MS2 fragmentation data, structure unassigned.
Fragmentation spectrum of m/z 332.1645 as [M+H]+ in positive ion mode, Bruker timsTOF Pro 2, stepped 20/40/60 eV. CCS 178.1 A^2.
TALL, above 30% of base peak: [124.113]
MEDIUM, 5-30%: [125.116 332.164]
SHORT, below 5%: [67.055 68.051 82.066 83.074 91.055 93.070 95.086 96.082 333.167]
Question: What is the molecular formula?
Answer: C17H22ClN5
Question: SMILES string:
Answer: CN1C2CCC1CC(NCc1cnn(-c3ccc(Cl)cc3)n1)C2
Question: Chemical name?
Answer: N-{[2-(4-chlorophenyl)-2H-1,2,3-triazol-4-yl]methyl}-8-methyl-8-azabicyclo[3.2.1]octan-3-amine
